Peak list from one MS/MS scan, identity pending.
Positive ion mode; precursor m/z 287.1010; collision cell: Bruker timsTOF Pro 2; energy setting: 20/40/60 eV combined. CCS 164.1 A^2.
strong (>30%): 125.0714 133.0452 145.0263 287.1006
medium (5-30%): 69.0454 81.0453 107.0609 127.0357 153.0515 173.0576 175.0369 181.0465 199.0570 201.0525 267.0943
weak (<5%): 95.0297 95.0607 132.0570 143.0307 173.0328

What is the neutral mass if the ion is [M+H]+? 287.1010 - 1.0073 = 286.0937 Da.
Elemental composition C13H13F3N2O2 (+2.8 ppm, RDBE 7), picked from 39 formulas within 10 ppm.
Fragment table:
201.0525 C10H8F3O+, loss of C3H6N2O
153.0515 C9H7F2+, loss of C4H7FN2O2
145.0263 C7H4F3+, loss of C6H10N2O2
125.0714 C6H9N2O+, loss of C7H5F3O
81.0453 C4H5N2+, loss of C9H9F3O2
Annotation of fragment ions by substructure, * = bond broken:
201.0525 *CC(*)COc1cccc(C(F)(F)F)c1
145.0263 *c1cccc(C(F)(F)F)c1
125.0714 *CC(O)Cn1cccn1
81.0453 *Cn1cccn1
Formula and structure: C13H13F3N2O2; c1c(OCC(O)Cn2cccn2)cccc1C(F)(F)F
